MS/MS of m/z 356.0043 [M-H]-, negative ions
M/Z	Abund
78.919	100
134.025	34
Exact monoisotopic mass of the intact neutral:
357.0113
Proposed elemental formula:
C16H12BrN3O2
Neutral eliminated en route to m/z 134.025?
C9H7BrN2
Structure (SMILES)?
O=C(Nc1ccccc1O)c1ccn(-c2cccc(Br)c2)n1
Name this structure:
1-(3-bromophenyl)-N-(2-hydroxyphenyl)-1H-pyrazole-3-carboxamide
Which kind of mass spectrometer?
Bruker timsTOF Pro 2
CE:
60 eV
CCS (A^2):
180.7
